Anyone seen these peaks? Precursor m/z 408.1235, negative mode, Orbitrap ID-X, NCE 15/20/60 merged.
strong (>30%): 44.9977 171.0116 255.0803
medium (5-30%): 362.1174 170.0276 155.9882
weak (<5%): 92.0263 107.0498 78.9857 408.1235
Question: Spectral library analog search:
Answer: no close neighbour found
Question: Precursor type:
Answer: [M+HCOO]-
Question: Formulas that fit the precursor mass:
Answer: C17H21N3O4S (+0.1 ppm), C20H18ClN5 (+0.6 ppm), C10H18F5N7S (-3.2 ppm), C16H26ClNO4S (-5.0 ppm); 52 CHNOPSFCl formulas within 5 ppm
Question: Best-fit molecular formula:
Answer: C17H21N3O4S
Question: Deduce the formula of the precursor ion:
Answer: C18H22N3O6S-
Question: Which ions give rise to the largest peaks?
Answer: 362.1174 C17H20N3O4S-; 171.0116 C7H7O3S-
Question: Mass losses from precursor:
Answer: CH2O2 (formic acid from the adduct) to 362.1174
Question: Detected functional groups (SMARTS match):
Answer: amide; sulfone; primary amine; benzene ring; pyridine
Question: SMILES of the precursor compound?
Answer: CC(N)CC(=O)NCc1cccnc1Oc1cccc(S(C)(=O)=O)c1
